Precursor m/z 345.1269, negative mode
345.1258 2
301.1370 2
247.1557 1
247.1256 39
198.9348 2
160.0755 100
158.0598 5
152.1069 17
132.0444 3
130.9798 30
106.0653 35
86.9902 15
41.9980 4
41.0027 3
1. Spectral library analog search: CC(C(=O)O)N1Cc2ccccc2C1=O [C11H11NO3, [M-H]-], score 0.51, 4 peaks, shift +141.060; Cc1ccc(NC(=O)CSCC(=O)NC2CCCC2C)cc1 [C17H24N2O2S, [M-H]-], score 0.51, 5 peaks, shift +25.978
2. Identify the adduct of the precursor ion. [M-H]-
3. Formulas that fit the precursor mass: C15H20F2N2O5 (+0.4 ppm), C11H25ClFN4O3P (+1.4 ppm), C18H22N2O3S (-2.7 ppm); 40 CHNOPSFCl formulas within 5 ppm
4. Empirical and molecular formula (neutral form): C18H22N2O3S
5. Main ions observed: 160.0755 C10H10NO-; 130.9798 C4H3O3S-; 106.0653 C7H8N-
6. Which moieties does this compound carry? carboxylic acid; lactam; thioether; benzene ring
7. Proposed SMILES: Cc1ccc(N=C2SC(CC(=O)O)C(=O)N2C2CCCCC2)cc1
8. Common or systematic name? 2-[3-cyclohexyl-2-(4-methylphenyl)imino-4-oxo-1,3-thiazolidin-5-yl]acetic acid
9. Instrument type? Orbitrap ID-X
10. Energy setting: NCE 15/20/60 merged
